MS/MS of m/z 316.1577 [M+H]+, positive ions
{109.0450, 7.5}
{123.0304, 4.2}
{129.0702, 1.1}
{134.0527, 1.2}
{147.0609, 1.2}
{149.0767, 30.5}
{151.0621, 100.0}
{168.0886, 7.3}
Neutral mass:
315.1495
Which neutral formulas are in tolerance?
C8H25N7O2S2 (-2.2 ppm), C14H23FN3O2P (-2.4 ppm), C16H18FN5O (+2.8 ppm), C8H22FN7O3S (+4.9 ppm), C11H21N7O2S (+8.5 ppm); 32 CHNOPSFCl formulas within 10 ppm
Which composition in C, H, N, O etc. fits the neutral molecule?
C16H18FN5O
Fragmentation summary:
168.0886 C6H10N5O+, 151.0621 C6H7N4O+, 149.0767 C10H10F+, 123.0304 C4H3N4O+, 109.0450 C7H6F+
Output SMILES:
O=C(NC1CCCc2ccc(F)cc21)c1nc2n(n1)CCCN2
What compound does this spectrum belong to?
N-[(1R)-7-fluoro-1,2,3,4-tetrahydronaphthalen-1-yl]-4H,5H,6H,7H-[1,2,4]triazolo[1,5-a]pyrimidine-2-carboxamide
Instrument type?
Bruker timsTOF Pro 2
CE:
40 eV
Collision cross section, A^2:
181.4
